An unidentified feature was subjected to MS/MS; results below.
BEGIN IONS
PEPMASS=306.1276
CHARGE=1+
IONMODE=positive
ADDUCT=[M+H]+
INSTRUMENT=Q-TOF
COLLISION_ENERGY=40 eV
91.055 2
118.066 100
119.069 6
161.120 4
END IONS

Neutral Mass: 305.1198
Precursor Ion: C15H20N3O2S+
Fragments: 161.120 C11H15N+; 118.066 C8H8N+
Diagnostic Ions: 91.055 = benzyl/tropylium
Formula: C15H19N3O2S
Rdbe: 8
Groups: aniline nitrogen; sulfonamide; benzene ring; pyrazole
Smiles: CC(C)C1CN(S(=O)(=O)c2ccn(C)n2)c2ccccc21
